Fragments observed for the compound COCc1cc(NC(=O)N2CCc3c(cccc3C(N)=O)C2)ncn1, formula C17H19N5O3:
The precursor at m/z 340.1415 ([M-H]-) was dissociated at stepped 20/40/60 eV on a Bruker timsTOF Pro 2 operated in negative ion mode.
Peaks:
mass/charge:
340.142 297.136 201.067 175.087 158.061 138.068 108.058 107.050
Relative:
21 11 13 3 6 100 17 14
Ion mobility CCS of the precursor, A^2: 186.4
